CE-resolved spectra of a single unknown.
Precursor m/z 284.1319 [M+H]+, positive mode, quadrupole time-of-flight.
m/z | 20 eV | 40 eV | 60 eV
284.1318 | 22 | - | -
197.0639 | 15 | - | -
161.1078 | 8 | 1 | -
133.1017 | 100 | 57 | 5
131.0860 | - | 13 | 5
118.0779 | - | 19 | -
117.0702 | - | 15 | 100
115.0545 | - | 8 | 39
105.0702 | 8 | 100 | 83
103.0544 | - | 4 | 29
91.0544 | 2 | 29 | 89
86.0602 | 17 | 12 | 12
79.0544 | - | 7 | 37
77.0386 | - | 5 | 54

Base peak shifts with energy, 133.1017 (C10H13+) first, then 117.0702 (C9H9+) at the top of the ramp.
FORMULA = C14H21NO3S
SMILES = Cc1ccc(C(C)C)cc1S(=O)(=O)N1CCOCC1
NAME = 4-[2-methyl-5-(propan-2-yl)benzenesulfonyl]morpholine
